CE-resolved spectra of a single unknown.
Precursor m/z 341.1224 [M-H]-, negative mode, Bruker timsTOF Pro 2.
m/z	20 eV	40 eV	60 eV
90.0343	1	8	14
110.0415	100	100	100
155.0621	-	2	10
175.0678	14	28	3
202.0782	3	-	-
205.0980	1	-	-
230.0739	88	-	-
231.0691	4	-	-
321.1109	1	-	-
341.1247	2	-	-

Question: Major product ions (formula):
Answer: 230.0739 C12H9FN3O-; 175.0678 C10H8FN2-; 110.0415 C6H5FN-; 90.0343 C6H4N-
Question: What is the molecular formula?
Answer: C18H16F2N4O
Question: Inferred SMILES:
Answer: Cc1nccn1-c1ccc(CNC(=O)Nc2ccccc2F)cc1F
Question: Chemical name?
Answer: 3-{[3-fluoro-4-(2-methyl-1H-imidazol-1-yl)phenyl]methyl}-1-(2-fluorophenyl)urea
